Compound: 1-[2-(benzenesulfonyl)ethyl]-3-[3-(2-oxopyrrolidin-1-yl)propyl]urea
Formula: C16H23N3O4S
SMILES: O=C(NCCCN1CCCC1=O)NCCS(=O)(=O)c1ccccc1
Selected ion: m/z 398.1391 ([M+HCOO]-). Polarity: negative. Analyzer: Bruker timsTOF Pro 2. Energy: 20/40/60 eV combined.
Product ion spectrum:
77.039 2.2 C6H5-, 84.046 3.9 C4H6NO-, 141.000 7.9 C6H5O2S-, 155.014 6.7, 167.084 2.3 C8H11N2O2-, 184.109 100.0 C8H14N3O2-, 398.135 5.8
